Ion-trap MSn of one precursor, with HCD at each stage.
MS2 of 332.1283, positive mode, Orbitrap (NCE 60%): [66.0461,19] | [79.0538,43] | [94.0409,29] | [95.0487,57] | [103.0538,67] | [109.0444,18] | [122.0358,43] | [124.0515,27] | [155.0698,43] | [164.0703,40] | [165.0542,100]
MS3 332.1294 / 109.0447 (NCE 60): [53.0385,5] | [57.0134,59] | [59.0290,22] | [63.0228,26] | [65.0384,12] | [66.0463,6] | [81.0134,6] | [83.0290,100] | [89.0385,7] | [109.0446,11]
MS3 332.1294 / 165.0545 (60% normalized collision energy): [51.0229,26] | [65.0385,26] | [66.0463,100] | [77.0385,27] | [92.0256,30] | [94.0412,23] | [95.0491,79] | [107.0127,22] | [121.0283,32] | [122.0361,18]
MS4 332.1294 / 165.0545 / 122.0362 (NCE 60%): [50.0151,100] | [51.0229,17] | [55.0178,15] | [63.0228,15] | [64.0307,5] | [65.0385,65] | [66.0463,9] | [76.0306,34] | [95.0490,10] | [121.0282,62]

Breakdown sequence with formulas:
C18H19FNO4+, minus C11H13NO4 gives C7H6F+
C18H19FNO4+, minus C9H10FNO gives C9H9O3+, minus C2H3O gives C7H6O2+
Q: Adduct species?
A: [M+H]+
Q: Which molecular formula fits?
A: C18H18FNO4
Q: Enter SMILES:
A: COc1ccc(C(=O)NC2(c3ccccc3F)COC2)cc1OC
